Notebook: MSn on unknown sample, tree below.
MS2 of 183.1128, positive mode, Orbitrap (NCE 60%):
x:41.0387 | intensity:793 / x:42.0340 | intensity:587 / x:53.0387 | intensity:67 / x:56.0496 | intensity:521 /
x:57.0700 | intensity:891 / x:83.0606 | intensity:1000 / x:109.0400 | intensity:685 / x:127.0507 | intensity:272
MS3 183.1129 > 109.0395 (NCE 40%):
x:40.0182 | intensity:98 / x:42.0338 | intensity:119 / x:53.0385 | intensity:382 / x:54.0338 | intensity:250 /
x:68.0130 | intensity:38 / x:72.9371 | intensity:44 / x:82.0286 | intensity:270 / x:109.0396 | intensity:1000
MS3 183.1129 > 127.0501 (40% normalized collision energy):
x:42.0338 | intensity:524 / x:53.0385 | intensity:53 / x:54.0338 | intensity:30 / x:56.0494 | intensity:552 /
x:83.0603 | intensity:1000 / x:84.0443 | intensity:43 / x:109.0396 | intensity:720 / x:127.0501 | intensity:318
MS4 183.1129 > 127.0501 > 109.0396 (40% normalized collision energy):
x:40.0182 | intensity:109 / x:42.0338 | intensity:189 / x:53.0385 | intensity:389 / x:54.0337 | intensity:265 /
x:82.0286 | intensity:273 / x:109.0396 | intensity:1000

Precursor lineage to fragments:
C9H15N2O2+ -(C4H10O)-> C5H5N2O+
C9H15N2O2+ -(C4H8)-> C5H7N2O2+ -(H2O)-> C5H5N2O+
ADDUCT: [M+H]+
FORMULA: C9H14N2O2
SMILES: Cc1c(C(=O)O)cnn1CC(C)C
